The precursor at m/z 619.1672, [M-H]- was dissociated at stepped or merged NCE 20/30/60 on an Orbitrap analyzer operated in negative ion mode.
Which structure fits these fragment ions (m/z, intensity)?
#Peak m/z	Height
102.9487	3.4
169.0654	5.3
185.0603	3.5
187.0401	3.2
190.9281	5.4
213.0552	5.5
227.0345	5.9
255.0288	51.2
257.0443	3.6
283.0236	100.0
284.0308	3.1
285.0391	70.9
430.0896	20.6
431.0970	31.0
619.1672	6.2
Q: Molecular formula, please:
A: C29H32O15
Q: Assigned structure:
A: CC(=O)OC1C(C)OC(Oc2c(-c3ccc(O)cc3)oc3cc(OC4OC(C)C(O)C(O)C4O)cc(O)c3c2=O)C(O)C1O
Q: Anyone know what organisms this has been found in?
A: Epimedium sutchuenense, Dryopteris crassirhizoma
